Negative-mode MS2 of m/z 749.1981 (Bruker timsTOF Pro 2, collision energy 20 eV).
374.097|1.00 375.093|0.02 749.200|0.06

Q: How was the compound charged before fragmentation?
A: [2M-H]-
Q: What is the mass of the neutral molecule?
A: 375.1031
Q: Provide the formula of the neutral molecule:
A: C18H15F2N3O4
